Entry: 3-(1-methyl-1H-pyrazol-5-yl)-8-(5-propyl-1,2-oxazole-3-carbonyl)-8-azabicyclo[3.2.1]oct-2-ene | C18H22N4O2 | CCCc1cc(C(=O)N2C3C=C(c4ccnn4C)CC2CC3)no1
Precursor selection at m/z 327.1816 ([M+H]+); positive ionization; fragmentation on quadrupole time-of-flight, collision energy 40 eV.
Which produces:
<peaks>
[91.055,0.36] "C7H7+"
[95.061,0.45] "C5H7N2+"
[107.062,0.10] "C6H7N2+"
[131.069,0.10]
[132.075,0.17]
[133.076,0.28] "C8H9N2+"
[138.055,0.13] "C7H8NO2+"
[145.077,0.13] "C9H9N2+"
[146.086,0.12]
[147.092,0.30] "C9H11N2+"
[158.084,0.09] "C10H10N2+"
[159.092,0.11] "C10H11N2+"
[160.088,0.27] "C9H10N3+"
[162.114,0.15] "C10H14N2+"
[173.108,0.80] "C11H13N2+"
[174.103,1.00] "C10H12N3+"
[190.134,0.22] "C11H16N3+"
[216.114,0.10] "C12H14N3O+"
[257.140,0.13] "C14H17N4O+"
[327.182,0.21] "C18H23N4O2+"
</peaks>
CCS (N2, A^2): 185.8
